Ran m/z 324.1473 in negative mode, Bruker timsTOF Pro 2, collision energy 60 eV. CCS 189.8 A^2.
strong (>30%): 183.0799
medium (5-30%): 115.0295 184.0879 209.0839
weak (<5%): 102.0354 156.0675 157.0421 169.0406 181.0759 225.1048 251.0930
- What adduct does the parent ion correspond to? [M-H]-
- Which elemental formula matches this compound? C17H19N5O2
- Enter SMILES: NC(=O)C1CCCN1C(=O)c1ccc(-c2nc(C3CC3)n[nH]2)cc1
